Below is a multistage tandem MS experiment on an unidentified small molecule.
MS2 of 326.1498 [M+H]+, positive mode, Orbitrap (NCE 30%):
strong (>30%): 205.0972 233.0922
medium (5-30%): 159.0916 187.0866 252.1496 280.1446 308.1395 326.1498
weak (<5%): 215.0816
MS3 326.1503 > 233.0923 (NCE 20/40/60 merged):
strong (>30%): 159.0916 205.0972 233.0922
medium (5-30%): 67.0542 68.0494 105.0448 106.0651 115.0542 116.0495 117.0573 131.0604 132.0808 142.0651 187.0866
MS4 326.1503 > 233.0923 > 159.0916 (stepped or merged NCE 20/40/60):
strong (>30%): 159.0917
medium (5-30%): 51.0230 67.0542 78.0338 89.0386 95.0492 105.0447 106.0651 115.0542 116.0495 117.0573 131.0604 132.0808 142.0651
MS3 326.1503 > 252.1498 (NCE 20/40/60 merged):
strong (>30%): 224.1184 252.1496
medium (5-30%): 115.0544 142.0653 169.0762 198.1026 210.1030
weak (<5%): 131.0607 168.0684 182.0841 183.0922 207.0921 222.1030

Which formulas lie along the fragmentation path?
C18H20N3O3+ -(C6H7N)-> C12H13N2O3+ -(C2H2O3)-> C10H11N2+
C18H20N3O3+ -(C2H2O3)-> C16H18N3+
1. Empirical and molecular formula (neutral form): C18H19N3O3
2. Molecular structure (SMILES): O=C(O)c1cccc(N2CCCC(C(=O)Nc3ccccc3)C2)n1
